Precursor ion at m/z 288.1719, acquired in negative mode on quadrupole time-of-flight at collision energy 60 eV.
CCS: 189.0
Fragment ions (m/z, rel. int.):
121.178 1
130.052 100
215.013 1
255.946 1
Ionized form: [M-H]-
Formulas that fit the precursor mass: C16H23N3O2 (+0.5 ppm), C9H23N9S (-1.9 ppm), C14H28NO3P (-5.2 ppm), C15H28ClNO2 (-5.8 ppm), C12H19N9 (+9.8 ppm); 10 CHNOPSFCl formulas within 10 ppm
What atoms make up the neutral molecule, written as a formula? C16H23N3O2
Which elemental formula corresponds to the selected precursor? C16H22N3O2-
functional_groups: methoxy, tertiary amine, benzene ring, morpholine, imidazole
What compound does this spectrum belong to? 2-{[6-(methoxymethyl)-2,2-dimethylmorpholin-4-yl]methyl}-1H-1,3-benzodiazole
Give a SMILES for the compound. COCC1CN(Cc2nc3ccccc3[nH]2)CC(C)(C)O1
